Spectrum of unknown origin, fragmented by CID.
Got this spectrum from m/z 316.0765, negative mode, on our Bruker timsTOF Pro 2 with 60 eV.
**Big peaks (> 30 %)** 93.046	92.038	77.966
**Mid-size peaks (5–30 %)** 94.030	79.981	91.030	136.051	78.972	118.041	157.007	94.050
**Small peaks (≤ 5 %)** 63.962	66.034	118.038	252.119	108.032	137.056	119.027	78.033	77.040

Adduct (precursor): [M-H]-
Which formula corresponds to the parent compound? C15H15N3O3S
Canonical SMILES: NS(=O)(=O)c1ccc(C(=O)NC2CCc3ccccc32)nc1
What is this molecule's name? N-(2,3-dihydro-1H-inden-1-yl)-5-sulfamoylpyridine-2-carboxamide
